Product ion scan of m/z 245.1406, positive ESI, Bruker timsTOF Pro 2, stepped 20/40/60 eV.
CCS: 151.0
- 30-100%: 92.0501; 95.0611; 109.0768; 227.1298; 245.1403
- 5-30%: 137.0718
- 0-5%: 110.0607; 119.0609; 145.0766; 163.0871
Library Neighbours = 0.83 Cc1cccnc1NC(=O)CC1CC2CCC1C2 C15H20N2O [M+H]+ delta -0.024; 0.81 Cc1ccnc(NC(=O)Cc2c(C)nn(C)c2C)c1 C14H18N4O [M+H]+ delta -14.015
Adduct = [M+H]+
Neutral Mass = 244.1324
Candidate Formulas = C10H17FN4O2 (-0.9 ppm), C5H18ClFN8 (+2.6 ppm), C11H21N2O2P (-3.0 ppm), C13H16N4O (+3.7 ppm), C7H18F2N4O3 (-5.6 ppm); 9 CHNOPSFCl formulas within 10 ppm
Formula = C13H16N4O
Rdbe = 8
Smiles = Cc1cccnc1NC(=O)CCc1cnn(C)c1
Name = 3-(1-methyl-1H-pyrazol-4-yl)-N-(3-methylpyridin-2-yl)propanamide
